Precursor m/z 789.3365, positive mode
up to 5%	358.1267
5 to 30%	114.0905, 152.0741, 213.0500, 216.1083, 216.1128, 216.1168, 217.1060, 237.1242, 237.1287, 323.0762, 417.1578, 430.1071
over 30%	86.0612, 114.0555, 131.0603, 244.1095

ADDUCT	[2M+H]+
NEUTRAL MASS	394.1641
FORMULA	C21H22N4O4
SMILES	CCN(CC(=O)Nc1ccc2c(c1)OCCO2)C(=O)CNc1ccc(C#N)cc1
INSTRUMENT	Bruker timsTOF Pro 2
COLLISION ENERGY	60 eV
CCS	272.0
